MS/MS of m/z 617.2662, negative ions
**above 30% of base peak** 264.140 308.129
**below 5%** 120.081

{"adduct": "[2M-H]-", "formula": "C19H19NO3", "fragments": "308.129 C19H18NO3-; 264.140 C18H18NO-", "smiles": "CC(C(=O)O)c1cccc(NC(=O)c2ccc3c(c2)CCC3)c1", "instrument": "Bruker timsTOF Pro 2", "collision_energy": "stepped 20/40/60 eV", "ccs": "257.2"}
